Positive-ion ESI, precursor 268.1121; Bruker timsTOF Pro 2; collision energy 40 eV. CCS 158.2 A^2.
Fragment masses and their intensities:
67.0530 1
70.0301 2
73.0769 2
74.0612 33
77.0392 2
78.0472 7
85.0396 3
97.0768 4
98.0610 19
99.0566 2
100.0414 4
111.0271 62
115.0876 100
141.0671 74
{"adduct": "[M+H]+", "formula": "C12H17N3O2S", "smiles": "N(CCc1ccsc1)C(=O)N1CC(NC(C)=O)C1", "name": "3-acetamido-N-[2-(thiophen-3-yl)ethyl]azetidine-1-carboxamide"}
